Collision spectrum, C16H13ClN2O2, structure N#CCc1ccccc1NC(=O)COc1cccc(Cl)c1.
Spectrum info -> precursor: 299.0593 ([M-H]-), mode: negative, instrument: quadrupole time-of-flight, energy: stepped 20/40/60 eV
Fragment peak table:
[
126.995:100 = C6H4ClO-,
131.061:7 = C8H7N2-,
144.046:9 = C9H6NO-,
171.056:6 = C10H7N2O-,
172.040:3 = C10H6NO2-,
241.054:64,
281.049:3 = C16H10ClN2O-,
299.061:34 = C16H12ClN2O2-
]
